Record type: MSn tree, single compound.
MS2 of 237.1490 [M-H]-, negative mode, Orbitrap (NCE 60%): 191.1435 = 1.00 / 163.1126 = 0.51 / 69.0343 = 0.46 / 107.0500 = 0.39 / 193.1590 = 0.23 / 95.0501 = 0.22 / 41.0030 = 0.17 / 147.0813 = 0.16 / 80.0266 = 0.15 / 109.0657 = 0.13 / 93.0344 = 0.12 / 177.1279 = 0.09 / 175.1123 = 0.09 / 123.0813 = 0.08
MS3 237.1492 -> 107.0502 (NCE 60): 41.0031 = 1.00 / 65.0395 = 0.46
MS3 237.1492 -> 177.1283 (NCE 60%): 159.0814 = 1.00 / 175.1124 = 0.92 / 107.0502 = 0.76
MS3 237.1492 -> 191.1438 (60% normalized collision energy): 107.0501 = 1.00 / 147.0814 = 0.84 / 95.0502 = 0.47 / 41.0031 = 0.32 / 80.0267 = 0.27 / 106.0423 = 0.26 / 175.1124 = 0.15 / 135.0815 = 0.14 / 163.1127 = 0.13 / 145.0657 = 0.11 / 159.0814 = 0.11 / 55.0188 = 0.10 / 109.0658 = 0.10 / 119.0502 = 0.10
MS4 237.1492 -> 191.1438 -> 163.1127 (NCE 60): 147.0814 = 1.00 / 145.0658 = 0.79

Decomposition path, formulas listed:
C14H21O3- -(C7H14O2)-> C7H7O-
C14H21O3- -(C2H4O2)-> C12H17O-
C14H21O3- -(CH2O2)-> C13H19O- -(C2H4)-> C11H15O-
formula	C14H22O3
class	Hydroxy acids and derivatives / Beta hydroxy acids and derivatives
smiles	CC1(C)CCCC2(C)C=C(C(=O)O)C(O)CC12
